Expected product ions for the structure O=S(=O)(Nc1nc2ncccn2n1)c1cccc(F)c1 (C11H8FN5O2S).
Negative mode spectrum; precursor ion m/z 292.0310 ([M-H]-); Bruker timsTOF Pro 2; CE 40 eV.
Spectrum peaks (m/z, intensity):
(92.025,64); (95.030,979); (105.033,79); (111.025,130); (134.047,288); (158.992,1000); (198.998,163); (292.031,88)
Ion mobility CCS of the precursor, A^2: 161.3
